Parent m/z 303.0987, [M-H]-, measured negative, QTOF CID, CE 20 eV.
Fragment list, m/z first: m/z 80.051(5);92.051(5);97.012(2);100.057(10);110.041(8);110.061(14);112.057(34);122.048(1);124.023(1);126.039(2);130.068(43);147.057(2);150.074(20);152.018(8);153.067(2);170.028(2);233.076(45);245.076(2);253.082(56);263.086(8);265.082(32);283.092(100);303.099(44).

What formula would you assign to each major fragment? 283.092 C13H16FN2O2S-, 253.082 C12H14FN2OS-, 233.076 C12H13N2OS-, 150.074 C6H10F2NO-, 130.068 C6H9FNO-, 112.057 C6H7FN-, 110.061 C6H8NO-, 100.057 C5H7FN-. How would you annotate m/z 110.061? C6H8NO-. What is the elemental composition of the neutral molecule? C13H18F2N2O2S. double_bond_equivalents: 5. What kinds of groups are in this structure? alcohol; urea; piperidine; thiophene. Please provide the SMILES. Cc1ccc(CNC(=O)N2CCC(F)(F)C(CO)C2)s1.
